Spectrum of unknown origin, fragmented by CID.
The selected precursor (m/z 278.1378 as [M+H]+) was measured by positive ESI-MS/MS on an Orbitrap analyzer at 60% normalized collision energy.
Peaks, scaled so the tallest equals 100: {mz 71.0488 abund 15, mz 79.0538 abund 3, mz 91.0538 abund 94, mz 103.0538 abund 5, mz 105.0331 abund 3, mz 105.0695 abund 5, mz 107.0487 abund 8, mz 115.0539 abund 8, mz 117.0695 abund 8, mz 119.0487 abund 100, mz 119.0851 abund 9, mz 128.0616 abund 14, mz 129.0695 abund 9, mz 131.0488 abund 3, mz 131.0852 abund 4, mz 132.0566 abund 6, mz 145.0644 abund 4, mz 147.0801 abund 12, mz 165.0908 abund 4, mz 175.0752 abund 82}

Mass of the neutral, [M+H]+ basis: 278.1378 - 1.0073 = 277.1305 Da
For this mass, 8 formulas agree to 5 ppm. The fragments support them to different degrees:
C9H20N5O3P +0.5 ppm, 68%
C8H16FN7O3 +2.4 ppm, 51%
C15H19NO4 -3.2 ppm, 100%
Formula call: C15H19NO4 | -3.2 ppm | RDBE 7
Candidate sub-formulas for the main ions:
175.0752 C11H11O2+, loss of C4H9NO2
147.0801 C10H11O+, loss of C5H9NO3
128.0616 C10H8+, loss of C5H12NO4
119.0851 C9H11+, loss of C6H9NO4
119.0487 C8H7O+, loss of C7H13NO3
91.0538 C7H7+, loss of C8H13NO4; benzyl/tropylium
71.0488 C4H7O+, loss of C11H13NO3
Matched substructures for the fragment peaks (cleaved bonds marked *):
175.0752 *C(=O)c1cccc(C2CCOC2)c1
147.0801 *c1cccc(C2CCOC2)c1
71.0488 *C1CCOC1
Formula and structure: C15H19NO4; CC(CNC(=O)c1cccc(C2CCOC2)c1)C(=O)O
